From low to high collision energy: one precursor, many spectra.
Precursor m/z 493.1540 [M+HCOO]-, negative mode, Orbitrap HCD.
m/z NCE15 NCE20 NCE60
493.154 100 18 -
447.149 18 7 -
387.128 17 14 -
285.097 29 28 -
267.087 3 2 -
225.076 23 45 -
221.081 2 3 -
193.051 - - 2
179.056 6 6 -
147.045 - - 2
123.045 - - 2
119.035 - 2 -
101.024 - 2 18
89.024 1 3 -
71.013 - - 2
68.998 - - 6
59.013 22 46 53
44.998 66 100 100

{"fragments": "447.149 C19H27O12-, 387.128 C17H23O10-, 285.097 C13H17O7-, 225.076 C11H13O5-, 101.024 C4H5O3-, 59.013 C2H3O2-, 44.998 CHO2-", "formula": "C19H28O12", "class": "Terpene glycosides", "np_class": "Terpenoids; Monoterpenoids; Iridoids monoterpenoids", "smiles": "COC(=O)C1=COC(OC2OC(CO)C(O)C(O)C2O)C2C1C(O)CC2(C)OC(C)=O", "name": "8-O-Acetyl shanzhiside methyl ester", "reported_from": "Barleria lupulina, Barleria prionitis, Phlomoides rotata, among others"}
